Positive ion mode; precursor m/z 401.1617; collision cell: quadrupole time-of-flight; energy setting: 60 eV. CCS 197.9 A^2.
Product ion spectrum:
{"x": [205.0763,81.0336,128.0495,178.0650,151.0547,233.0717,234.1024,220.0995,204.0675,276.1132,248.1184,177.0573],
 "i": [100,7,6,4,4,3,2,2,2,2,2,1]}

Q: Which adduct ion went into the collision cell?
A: [M+H]+
Q: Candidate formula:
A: C23H20N4O3
Q: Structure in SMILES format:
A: CN(CC(=O)NCc1ccco1)C(=O)c1cc(-c2cccnc2)nc2ccccc12
